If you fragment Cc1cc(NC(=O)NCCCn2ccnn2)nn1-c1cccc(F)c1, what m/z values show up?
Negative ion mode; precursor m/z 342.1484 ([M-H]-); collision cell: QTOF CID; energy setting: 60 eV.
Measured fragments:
mass/charge	Relative intensity	assignment
68.0254	6	C2H2N3-
95.0492	10
110.0410	100
150.0475	10
190.0796	2	C10H9FN3-
